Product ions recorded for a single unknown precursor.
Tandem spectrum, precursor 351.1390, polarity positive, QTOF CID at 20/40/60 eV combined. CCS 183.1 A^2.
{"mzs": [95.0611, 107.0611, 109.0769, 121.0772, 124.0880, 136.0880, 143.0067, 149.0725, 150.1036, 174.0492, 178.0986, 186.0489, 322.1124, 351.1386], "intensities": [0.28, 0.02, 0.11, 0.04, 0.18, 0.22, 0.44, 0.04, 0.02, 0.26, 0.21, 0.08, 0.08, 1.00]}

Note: [M+H]+ assumed; M = 351.1390 - 1.0073 = 350.1317 Da.
Elemental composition C17H20ClFN4O (+2.2 ppm, RDBE 9), picked from 82 formulas within 10 ppm.
Top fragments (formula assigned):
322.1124 C16H18ClFN3O+, loss of CH3N
186.0489 C9H10ClFN+, loss of C8H11N3O
174.0492 C8H10ClFN+, loss of C9H11N3O
143.0067 C7H5ClF+, loss of C10H16N4O
Fragment-to-structure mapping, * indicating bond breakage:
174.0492 *N(C)Cc1c(F)cccc1Cl
143.0067 *Cc1c(F)cccc1Cl
Taken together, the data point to (3R,4S)-N-[(2-chloro-6-fluorophenyl)methyl]-N-methyl-4-(1-methyl-1H-pyrazol-4-yl)pyrrolidine-3-carboxamide (C17H20ClFN4O; CN(Cc1c(F)cccc1Cl)C(=O)C1CNCC1c1cnn(C)c1).
